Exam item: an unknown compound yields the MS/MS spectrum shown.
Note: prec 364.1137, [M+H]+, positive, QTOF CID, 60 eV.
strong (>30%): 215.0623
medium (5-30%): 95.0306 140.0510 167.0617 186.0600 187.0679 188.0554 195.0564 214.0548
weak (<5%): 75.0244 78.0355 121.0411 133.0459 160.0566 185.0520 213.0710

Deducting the [M+H]+ adduct from the precursor gives 364.1137 - 1.0073 = 363.1064 Da.
At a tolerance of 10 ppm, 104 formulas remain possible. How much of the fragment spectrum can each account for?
C12H13F4N7O2 -0.7 ppm, 100%
C15H12F3N7O +2.4 ppm, 100%
C17H18FN3O3S +3.1 ppm, 100%
Coverage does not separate C17H18FN3O3S from C12H13F4N7O2; the formula is C17H18FN3O3S (+3.1 ppm, RDBE 10).
What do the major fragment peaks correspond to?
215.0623 C12H8FN2O+, loss of C5H11NO2S
187.0679 C11H8FN2+, loss of C6H11NO3S
95.0306 C6H4F+, loss of C11H15N3O3S
The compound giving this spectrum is N-[(1,1-dioxo-1lambda6-thiolan-3-yl)methyl]-2-[(3-fluorophenyl)amino]pyridine-3-carboxamide, C17H18FN3O3S, SMILES O=C(NCC1CCS(=O)(=O)C1)c1cccnc1Nc1cccc(F)c1.
